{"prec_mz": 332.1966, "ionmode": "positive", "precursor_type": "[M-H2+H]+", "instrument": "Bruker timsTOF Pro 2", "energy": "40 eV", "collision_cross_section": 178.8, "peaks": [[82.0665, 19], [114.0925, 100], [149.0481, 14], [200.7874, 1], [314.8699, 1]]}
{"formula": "C18H27N3O3", "fragments": "149.0481 C8H7NO2+; 114.0925 C6H12NO+; 82.0665 C5H8N+", "smiles": "COc1cc(C(=O)N2CC(OC)CC2CN2CCCC2)cc(C)n1", "name": "2-methoxy-4-[(2S,4S)-4-methoxy-2-[(pyrrolidin-1-yl)methyl]pyrrolidine-1-carbonyl]-6-methylpyridine"}
